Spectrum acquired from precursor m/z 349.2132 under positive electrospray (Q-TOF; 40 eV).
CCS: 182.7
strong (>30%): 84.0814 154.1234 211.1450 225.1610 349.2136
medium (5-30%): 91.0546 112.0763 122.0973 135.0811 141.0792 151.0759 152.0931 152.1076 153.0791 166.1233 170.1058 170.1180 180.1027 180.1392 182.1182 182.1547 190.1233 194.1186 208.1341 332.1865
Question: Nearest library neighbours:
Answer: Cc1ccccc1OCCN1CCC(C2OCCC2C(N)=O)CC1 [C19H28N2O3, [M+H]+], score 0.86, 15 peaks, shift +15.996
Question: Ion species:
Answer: [M+H]+
Question: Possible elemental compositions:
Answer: C20H24N6 (-0.9 ppm), C17H33O5P (-1.8 ppm), C19H28N2O4 (+2.9 ppm), C9H26F2N8O4 (+4.1 ppm), C15H30FN4O2P (-9.0 ppm); 31 CHNOPSFCl formulas within 10 ppm
Question: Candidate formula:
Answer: C19H28N2O4
Question: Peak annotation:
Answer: 225.1610 C12H21N2O2+; 154.1234 C9H16NO+; 84.0814 C5H10N+
Question: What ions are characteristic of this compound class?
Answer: 84.0814 = tetrahydropyridinium (piperidine type)
Question: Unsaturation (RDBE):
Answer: 7
Question: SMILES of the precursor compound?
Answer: COc1ccccc1OCCN1CCC(C2OCCC2C(N)=O)CC1
